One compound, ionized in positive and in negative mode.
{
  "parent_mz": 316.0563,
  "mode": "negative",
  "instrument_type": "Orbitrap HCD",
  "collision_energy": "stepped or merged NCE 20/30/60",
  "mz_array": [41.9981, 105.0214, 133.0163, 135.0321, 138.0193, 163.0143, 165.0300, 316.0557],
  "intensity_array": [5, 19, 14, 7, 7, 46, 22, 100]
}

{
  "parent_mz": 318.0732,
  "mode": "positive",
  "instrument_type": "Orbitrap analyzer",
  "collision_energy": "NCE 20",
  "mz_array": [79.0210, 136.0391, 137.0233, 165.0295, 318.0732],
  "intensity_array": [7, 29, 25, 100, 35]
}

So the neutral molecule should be 317.0636 from 316.0563 as [M-H]-; 317.0659 from 318.0732 as [M+H]+.
FORMULA: C14H11N3O6
FRAGMENTS: from the [M+H]+ precursor, 165.0295 C7H5N2O3+, 137.0233 C7H5O3+, 136.0391 C7H6NO2+
NAME: Neuraminidase-IN-1
SMILES: O=C(NN=Cc1ccc(O)c([N+](=O)[O-])c1)c1cc(O)cc(O)c1
